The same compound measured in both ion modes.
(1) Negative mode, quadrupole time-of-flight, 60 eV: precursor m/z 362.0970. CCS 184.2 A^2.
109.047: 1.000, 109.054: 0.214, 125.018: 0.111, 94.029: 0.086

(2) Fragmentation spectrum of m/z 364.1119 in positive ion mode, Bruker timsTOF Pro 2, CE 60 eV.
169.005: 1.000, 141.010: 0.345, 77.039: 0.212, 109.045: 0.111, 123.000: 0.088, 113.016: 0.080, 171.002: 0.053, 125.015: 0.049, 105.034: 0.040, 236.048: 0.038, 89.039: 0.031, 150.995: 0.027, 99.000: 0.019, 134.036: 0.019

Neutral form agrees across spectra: 363.1043 from 362.0970 as [M-H]-; 363.1046 from 364.1119 as [M+H]+.
{"formula": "C19H19ClFNO3", "fragments": "from the [M-H]- precursor, 109.047 C7H6F-", "name": "4-chloro-3-({3-[(4-fluorophenyl)methyl]-3-hydroxypyrrolidin-1-yl}methyl)benzoic acid", "smiles": "O=C(O)c1ccc(Cl)c(CN2CCC(O)(Cc3ccc(F)cc3)C2)c1"}
